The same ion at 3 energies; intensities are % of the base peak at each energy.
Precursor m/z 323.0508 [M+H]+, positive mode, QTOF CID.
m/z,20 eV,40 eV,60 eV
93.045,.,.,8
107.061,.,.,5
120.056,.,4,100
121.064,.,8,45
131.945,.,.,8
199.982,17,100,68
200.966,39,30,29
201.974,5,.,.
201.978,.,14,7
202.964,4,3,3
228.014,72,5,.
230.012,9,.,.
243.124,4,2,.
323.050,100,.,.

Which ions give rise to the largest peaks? 228.014 C8H11BrN3+; 200.966 C6H6BrN2O+; 199.982 C6H7BrN3+
Molecular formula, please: C13H15BrN4O
What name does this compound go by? 4-bromo-N-ethyl-1,5-dimethyl-N-(pyridin-3-yl)-1H-pyrazole-3-carboxamide
Output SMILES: CCN(C(=O)c1nn(C)c(C)c1Br)c1cccnc1
